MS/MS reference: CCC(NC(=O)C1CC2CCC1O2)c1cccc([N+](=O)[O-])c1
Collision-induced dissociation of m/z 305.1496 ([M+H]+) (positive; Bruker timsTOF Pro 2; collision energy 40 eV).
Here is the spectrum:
S >30%: 136.040 [C7H6NO2+] | M 5-30%: 77.039 [C6H5+]	79.055 [C6H7+]	81.034 [C5H5O+]	81.070 [C6H9+]	90.047 [C7H6+]	97.065 [C6H9O+] | W <5%: 125.060 [C7H9O2+]
